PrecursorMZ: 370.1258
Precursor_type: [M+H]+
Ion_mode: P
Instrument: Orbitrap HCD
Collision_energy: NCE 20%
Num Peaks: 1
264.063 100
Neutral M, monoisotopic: 369.1188
What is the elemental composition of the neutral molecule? C18H18F3NO4
Which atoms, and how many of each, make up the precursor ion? C18H19F3NO4+
Structure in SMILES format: OCCOCCOC(=O)c1ccccc1Nc1cccc(C(F)(F)F)c1
Which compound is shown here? Etofenamate
